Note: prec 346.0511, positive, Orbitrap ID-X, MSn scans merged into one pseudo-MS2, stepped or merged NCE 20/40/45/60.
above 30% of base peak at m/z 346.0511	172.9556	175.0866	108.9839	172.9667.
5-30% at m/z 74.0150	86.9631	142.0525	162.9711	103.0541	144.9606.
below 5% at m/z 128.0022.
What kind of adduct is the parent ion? [M+H]+. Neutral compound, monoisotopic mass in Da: 345.0436. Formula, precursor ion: C17H14Cl2N3O+. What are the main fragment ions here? 172.9556 C7H3Cl2O+; 144.9606 C6H3Cl2+; 142.0525 C9H6N2+; 108.9839 C6H2Cl+; 74.0150 C6H2+. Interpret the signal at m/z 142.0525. C9H6N2+. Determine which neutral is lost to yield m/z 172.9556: C10H11N3. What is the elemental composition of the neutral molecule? C17H13Cl2N3O. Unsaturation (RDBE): 12. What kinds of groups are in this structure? amide, benzene ring, pyridine, aryl chloride. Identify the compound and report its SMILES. Cc1cc(C)c2ccc(NC(=O)c3ccc(Cl)cc3Cl)nc2n1.
